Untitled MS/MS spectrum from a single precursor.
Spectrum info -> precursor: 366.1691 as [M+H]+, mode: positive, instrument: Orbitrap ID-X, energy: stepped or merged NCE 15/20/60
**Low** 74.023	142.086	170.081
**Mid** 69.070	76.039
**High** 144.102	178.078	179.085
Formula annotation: C22H23NO4
Structure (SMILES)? O=C(O)CN(C(=O)OCC1c2ccccc2-c2ccccc21)C1CCCC1
Identity: N-Fmoc-N-cyclopentylglycine
